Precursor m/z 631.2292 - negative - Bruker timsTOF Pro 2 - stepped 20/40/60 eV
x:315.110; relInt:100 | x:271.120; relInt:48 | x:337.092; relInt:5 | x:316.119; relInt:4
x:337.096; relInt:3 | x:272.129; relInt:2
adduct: [2M-H]-
neutral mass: 316.1172
formula: C15H16N4O4
smiles: O=C(O)c1cccc(C(=O)N2CCCC(c3nc(=O)[nH][nH]3)C2)c1
name: 3-[3-(5-oxo-2,5-dihydro-1H-1,2,4-triazol-3-yl)piperidine-1-carbonyl]benzoic acid
